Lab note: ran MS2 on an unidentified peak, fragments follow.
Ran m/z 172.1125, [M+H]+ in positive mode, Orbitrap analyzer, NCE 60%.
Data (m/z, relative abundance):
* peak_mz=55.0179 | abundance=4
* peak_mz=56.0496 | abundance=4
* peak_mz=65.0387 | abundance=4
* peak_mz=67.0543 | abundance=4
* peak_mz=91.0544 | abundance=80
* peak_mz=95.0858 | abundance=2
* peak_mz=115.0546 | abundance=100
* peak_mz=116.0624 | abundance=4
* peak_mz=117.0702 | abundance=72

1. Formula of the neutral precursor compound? C12H13N
2. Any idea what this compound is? rasagiline
3. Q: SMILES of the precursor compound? C#CCNC1CCc2ccccc21
